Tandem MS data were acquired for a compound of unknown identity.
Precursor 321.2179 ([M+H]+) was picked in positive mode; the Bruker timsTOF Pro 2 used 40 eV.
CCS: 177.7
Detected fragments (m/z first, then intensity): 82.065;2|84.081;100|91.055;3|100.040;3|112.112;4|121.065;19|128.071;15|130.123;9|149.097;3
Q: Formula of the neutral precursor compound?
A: C18H28N2O3
Q: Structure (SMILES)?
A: N1(C(=O)NC(C)Cc2cccc(OC)c2)CCC(OCC)CC1
Q: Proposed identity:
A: 4-ethoxy-N-[1-(3-methoxyphenyl)propan-2-yl]piperidine-1-carboxamide
